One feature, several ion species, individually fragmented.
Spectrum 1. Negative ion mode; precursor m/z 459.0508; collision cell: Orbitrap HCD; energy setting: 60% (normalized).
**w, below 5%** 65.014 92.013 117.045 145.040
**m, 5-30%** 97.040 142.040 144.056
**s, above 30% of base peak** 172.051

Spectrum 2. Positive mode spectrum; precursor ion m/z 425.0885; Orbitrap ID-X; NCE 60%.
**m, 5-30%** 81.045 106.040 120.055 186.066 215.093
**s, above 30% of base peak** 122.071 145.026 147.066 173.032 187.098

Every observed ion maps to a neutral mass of 424.0814 from 459.0508 as [M+Cl]-; 424.0812 from 425.0885 as [M+H]+.
FORMULA	C18H15F3N4O3S
FRAGMENTS	from the [M+H]+ precursor, 187.098 C10H11N4+, 186.066 C10H8N3O+, 147.066 C7H7N4+, 145.026 C7H4F3+, 122.071 C6H8N3+
SMILES	c1(-c2ccco2)cc2n(CCNS(=O)(=O)c3ccc(C(F)(F)F)cc3)ccn2n1
